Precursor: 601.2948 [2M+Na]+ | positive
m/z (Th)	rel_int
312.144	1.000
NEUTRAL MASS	289.1539
FORMULA	C14H19N5O2
INSTRUMENT	Bruker timsTOF Pro 2
COLLISION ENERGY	20 eV
CCS	244.4
